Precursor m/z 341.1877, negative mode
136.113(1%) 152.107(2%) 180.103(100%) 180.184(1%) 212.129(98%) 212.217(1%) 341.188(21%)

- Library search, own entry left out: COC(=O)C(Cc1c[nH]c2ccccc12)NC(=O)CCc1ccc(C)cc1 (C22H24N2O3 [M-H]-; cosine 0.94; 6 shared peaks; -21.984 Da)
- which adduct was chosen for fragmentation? [M-H]-
- State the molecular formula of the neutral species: C20H26N2O3
- What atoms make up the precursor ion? C20H25N2O3-
- Structure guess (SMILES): COC(=O)C(Cc1c[nH]c2ccccc12)NC(=O)CCC1CCCC1
- Proposed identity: methyl (2R)-2-(3-cyclopentylpropanamido)-3-(1H-indol-3-yl)propanoate
- Which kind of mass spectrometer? Bruker timsTOF Pro 2
- Energy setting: 20 eV
- Collision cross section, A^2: 181.3
